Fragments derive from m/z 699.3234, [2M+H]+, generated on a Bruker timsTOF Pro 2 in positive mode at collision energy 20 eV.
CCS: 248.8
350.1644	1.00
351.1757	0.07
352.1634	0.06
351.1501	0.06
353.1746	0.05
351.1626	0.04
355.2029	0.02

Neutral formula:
C16H23N5O2S
Fragment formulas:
350.1644 C16H24N5O2S+
